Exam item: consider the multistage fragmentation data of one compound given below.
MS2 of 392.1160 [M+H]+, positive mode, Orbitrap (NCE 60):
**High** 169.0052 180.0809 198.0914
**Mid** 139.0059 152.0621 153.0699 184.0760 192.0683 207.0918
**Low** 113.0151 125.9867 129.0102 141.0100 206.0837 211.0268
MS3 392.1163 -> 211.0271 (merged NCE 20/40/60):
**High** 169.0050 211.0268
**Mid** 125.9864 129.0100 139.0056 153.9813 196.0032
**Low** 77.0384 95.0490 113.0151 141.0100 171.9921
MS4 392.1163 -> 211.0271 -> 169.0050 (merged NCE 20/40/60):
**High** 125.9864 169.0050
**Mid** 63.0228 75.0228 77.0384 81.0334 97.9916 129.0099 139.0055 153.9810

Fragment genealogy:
C22H19ClN3O2+ -(C13H11N)-> C9H8ClN2O2+ -(CH2N2)-> C8H6ClO2+
{"formula": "C22H18ClN3O2", "name": "5-chloro-2-methoxy-N'-[(9-methyl-9H-carbazol-3-yl)methylene]benzohydrazide", "smiles": "COc1ccc(Cl)cc1C(=O)NN=Cc1ccc2c(c1)c1ccccc1n2C"}
